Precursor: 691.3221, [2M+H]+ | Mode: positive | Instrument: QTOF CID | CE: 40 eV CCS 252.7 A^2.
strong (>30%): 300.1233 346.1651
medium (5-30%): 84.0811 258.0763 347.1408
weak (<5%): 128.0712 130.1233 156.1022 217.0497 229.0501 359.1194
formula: C19H23NO5
fragments: 346.1651 C19H24NO5+; 300.1233 C17H18NO4+; 258.0763 C14H12NO4+; 156.1022 C8H14NO2+; 84.0811 C5H10N+
smiles: CCOC1CCCN(C(=O)Cc2cc(=O)oc3cc(OC)ccc23)C1
